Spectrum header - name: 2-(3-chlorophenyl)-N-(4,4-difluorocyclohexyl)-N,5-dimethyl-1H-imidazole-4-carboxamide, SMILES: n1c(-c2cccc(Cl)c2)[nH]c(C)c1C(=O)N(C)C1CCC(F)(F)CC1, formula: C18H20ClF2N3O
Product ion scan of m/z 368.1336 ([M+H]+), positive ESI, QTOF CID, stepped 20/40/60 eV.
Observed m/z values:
137.016 2
138.011 3
150.011 5
150.109 6
164.027 15
178.006 9
191.038 2
219.033 100
237.043 6
250.075 4
368.134 17
CCS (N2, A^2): 194.8
